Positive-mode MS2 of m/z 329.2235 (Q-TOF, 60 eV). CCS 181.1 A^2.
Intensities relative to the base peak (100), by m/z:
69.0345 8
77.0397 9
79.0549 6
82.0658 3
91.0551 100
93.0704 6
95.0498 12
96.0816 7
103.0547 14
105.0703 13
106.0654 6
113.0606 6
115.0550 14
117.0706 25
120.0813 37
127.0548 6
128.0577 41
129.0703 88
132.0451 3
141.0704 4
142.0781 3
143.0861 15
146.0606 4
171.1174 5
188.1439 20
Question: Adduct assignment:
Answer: [M+H]+
Question: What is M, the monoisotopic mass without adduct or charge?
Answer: 328.2151
Question: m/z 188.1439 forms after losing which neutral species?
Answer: C7H11NO2
Question: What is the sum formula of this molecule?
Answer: C20H28N2O2
Question: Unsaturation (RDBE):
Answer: 8
Question: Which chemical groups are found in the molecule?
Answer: amide; primary amine; benzene ring; pyrrolidine
Question: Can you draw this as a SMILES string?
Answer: NCC(C(=O)N1CC(c2ccccc2)C2CCCC21)C1CCOC1
